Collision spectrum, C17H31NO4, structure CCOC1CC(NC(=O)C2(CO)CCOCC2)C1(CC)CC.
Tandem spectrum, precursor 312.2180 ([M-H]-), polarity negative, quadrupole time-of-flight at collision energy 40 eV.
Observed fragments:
124.113 813
128.072 610
154.087 85
184.019 29
206.151 31
206.158 58
236.165 999
282.208 129
